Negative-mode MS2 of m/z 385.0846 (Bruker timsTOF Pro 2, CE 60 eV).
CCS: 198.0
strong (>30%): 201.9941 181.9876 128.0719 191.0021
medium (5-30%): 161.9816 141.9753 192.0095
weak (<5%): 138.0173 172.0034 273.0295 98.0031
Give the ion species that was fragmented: [M-H]-. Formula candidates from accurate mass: C18H21F2O3PS (+0.4 ppm), C17H17F3N2O3S (+1.8 ppm), C12H21ClF5N2O2P (-7.9 ppm); 184 CHNOPSFCl formulas within 10 ppm. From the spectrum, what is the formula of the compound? C17H17F3N2O3S. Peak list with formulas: 201.9941 C8H3F3NS-, 181.9876 C8H2F2NS-, 161.9816 C8HFNS-, 128.0719 C6H10NO2-. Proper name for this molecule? 3-methyl-1-{3-[5-(trifluoromethyl)-1,3-benzothiazol-2-yl]propanoyl}pyrrolidine-3-carboxylic acid. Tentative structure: CC1(C(=O)O)CCN(C(=O)CCc2nc3cc(C(F)(F)F)ccc3s2)C1.
